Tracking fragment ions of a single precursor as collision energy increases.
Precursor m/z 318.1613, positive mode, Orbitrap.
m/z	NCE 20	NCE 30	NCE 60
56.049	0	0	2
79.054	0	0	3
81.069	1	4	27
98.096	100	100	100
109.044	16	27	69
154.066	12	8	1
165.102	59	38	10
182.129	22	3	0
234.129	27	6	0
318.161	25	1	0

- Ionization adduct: [M+H]+
- Formula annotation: C17H20FN3O2
- Predicted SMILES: Cc1noc(C2(NC(=O)Cc3ccc(F)cc3)CCCCC2)n1
